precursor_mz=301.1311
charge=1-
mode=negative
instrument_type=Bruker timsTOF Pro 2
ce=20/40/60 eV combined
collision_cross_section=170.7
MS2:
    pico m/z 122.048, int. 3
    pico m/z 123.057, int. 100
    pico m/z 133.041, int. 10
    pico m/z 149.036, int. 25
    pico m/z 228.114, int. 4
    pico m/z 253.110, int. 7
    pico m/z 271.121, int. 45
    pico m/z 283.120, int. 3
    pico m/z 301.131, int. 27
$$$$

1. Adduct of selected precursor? [M-H]-
2. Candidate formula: C15H18N4O3
3. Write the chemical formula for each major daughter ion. 271.121 C14H15N4O2-, 149.036 C7H5N2O2-, 123.057 C6H7N2O-
4. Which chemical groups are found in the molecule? amide; pyridine; pyrazole
5. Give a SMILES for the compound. Cc1ccc(O)c(NC(=O)C2CCOC2c2ccnn2C)n1
6. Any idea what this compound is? (2R,3R)-N-(3-hydroxy-6-methylpyridin-2-yl)-2-(1-methyl-1H-pyrazol-5-yl)oxolane-3-carboxamide
